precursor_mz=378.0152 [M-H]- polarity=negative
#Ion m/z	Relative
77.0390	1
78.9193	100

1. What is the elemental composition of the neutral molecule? C17H15BrFNO3
2. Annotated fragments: 78.9193 Br-
3. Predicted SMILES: C(=O)(O)c1ccc(CCC(=O)NCc2cc(Br)ccc2F)cc1
4. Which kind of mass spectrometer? Bruker timsTOF Pro 2
5. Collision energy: 60 eV
6. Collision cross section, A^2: 173.7
